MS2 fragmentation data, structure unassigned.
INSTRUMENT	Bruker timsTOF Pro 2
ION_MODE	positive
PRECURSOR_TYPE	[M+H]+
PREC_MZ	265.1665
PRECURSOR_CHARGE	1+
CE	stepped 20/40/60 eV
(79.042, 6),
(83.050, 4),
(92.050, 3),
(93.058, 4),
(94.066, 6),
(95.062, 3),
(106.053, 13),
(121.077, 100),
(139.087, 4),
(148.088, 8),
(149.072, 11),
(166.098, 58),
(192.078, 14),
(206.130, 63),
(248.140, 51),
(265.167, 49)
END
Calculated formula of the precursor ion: C13H21N4O2+. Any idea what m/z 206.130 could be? C11H16N3O+. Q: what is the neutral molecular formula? C13H20N4O2. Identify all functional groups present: amide, aniline nitrogen, pyridine. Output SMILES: CN(C)c1ccnc(C(=O)NC(C)(C)CC(N)=O)c1. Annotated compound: 3-{[4-(dimethylamino)pyridin-2-yl]formamido}-3-methylbutanamide.
